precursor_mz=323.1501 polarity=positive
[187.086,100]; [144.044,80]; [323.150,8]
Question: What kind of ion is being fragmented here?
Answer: [M+H]+
Question: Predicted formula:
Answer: C18H18N4O2
Question: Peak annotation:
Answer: 187.086 C11H11N2O+, 144.044 C9H6NO+
Question: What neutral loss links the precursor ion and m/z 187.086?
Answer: C7H8N2O
Question: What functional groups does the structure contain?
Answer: amide; benzene ring; indole; pyrimidine
Question: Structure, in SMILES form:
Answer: O=C(NCCn1cnc(C2CC2)cc1=O)c1ccc2cc[nH]c2c1
Question: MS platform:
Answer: Orbitrap ID-X
Question: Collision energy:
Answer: NCE 20%
